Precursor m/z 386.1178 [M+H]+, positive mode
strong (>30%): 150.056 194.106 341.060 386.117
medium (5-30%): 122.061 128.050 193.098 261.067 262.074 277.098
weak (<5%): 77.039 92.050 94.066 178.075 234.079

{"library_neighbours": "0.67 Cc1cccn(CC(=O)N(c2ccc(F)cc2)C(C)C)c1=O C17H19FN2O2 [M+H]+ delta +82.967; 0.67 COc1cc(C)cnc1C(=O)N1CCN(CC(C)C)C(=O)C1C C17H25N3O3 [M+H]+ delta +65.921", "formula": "C19H19N3O4S", "fragments": "341.060 C17H13N2O4S+, 194.106 C10H14N2O2+, 193.098 C10H13N2O2+, 150.056 C8H8NO2+, 128.050 C9H6N+, 122.061 C7H8NO+", "smiles": "COc1ccc(C(=O)N(C)C)cc1NS(=O)(=O)c1cccc2cccnc12", "instrument": "Bruker timsTOF Pro 2", "collision_energy": "stepped 20/40/60 eV", "ccs": "179.6"}
